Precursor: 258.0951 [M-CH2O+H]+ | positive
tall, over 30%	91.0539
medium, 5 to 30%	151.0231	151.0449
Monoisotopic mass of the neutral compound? 287.0980
Elemental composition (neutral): C16H17NO2S
Structure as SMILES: COc1cccc(CNC(=O)c2cc3c(s2)CCC3)c1
Which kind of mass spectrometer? Bruker timsTOF Pro 2
Energy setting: 40 eV
CCS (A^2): 161.1
